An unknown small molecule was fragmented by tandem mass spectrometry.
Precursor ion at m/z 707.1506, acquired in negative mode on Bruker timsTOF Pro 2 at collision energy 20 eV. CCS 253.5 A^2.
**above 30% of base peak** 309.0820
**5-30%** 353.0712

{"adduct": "[2M-H]-", "neutral_mass": "354.0787", "precursor_ion": "C34H27N8O6S2-", "fragments": "353.0712 C17H13N4O3S-; 309.0820 C16H13N4OS-", "formula": "C17H14N4O3S", "rdbe": "13", "groups": "carboxylic acid; amide; benzene ring; thiophene", "smiles": "O=C(O)c1cn(C2CN(C(=O)c3sccc3-c3ccccc3)C2)nn1", "name": "1-[1-(3-phenylthiophene-2-carbonyl)azetidin-3-yl]-1H-1,2,3-triazole-4-carboxylic acid"}
